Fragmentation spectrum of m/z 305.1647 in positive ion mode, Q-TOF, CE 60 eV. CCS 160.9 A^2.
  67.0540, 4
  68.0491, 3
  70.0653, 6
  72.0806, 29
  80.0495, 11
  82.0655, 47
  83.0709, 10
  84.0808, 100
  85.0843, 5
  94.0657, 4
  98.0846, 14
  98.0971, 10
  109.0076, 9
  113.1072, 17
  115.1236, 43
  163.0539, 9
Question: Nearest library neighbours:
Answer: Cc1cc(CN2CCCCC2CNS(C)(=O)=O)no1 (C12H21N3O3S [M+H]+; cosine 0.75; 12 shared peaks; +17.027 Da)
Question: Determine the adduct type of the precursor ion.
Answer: [M+H]+
Question: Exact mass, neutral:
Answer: 304.1569
Question: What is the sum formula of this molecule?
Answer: C12H24N4O3S
Question: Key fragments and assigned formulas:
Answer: 115.1236 C6H15N2+, 84.0808 C5H10N+, 82.0655 C5H8N+
Question: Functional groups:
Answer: amide; tertiary amine; sulfonamide; piperidine; piperazine
Question: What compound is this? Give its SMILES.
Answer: CC1CN(C)CCN1C(=O)C1CCN(S(N)(=O)=O)CC1
